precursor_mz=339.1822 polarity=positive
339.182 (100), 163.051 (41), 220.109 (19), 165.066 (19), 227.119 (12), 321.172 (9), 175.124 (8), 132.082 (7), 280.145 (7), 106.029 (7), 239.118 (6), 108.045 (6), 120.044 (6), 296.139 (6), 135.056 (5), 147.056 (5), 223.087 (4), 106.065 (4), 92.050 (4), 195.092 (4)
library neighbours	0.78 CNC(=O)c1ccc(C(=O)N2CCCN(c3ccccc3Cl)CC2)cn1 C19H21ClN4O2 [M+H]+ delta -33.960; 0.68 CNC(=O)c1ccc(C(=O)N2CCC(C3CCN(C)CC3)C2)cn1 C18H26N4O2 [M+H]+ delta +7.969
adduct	[M+H]+
candidate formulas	C10H24FN8O2P (+1.6 ppm), C19H22N4O2 (+1.9 ppm), C9H23FN10OS (-3.5 ppm), C14H28FN2O4P (-6.4 ppm), C24H22N2 (-10.0 ppm); 39 CHNOPSFCl formulas within 10 ppm
formula	C19H22N4O2
neutral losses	H2O (water) to 321.172
rdbe	11
smiles	CNC(=O)c1ccc(C(=O)N2CCCN(c3ccccc3)CC2)cn1
instrument	Bruker timsTOF Pro 2
collision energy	stepped 20/40/60 eV
ccs	176.8
